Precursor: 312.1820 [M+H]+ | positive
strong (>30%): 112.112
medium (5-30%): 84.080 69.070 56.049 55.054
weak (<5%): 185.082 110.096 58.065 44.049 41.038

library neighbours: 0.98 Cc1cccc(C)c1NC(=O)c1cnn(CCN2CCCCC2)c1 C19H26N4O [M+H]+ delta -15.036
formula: C17H21N5O
fragments: 112.112 C7H14N+; 84.080 C5H10N+; 69.070 C5H9+; 56.049 C3H6N+; 55.054 C4H7+
groups: tertiary amine, benzene ring, piperidine, pyrazole
name: 3-(5-METHYL-1,2,4-OXADIAZOL-3-YL)-1-[2-(PIPERIDIN-1-YL)ETHYL]-1H-INDAZOLE
smiles: Cc1nc(-c2nn(CCN3CCCCC3)c3ccccc23)no1
instrument: Orbitrap ID-X
collision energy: NCE 60%
